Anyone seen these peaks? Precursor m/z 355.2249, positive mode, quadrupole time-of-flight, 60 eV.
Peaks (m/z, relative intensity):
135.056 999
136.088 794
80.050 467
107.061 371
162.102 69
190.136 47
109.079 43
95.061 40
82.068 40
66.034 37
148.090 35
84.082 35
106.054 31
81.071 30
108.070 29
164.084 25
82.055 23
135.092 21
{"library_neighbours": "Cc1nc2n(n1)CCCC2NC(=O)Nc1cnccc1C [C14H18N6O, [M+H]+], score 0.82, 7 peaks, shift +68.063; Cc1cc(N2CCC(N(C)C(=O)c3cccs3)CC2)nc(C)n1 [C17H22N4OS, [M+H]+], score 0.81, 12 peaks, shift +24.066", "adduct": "[M+H]+", "formula": "C19H26N6O", "precursor_ion": "C19H27N6O+", "fragments": "190.136 C11H16N3+; 136.088 C7H10N3+; 135.056 C7H7N2O+; 107.061 C6H7N2+; 80.050 C5H6N+", "groups": "amide; pyridine; piperidine; pyrimidine", "smiles": "N(C)(C(=O)c1ccc(NC)nc1)C1CCN(c2cc(C)nc(C)n2)CC1", "name": "N-[1-(2,6-dimethylpyrimidin-4-yl)piperidin-4-yl]-N-methyl-6-(methylamino)pyridine-3-carboxamide"}
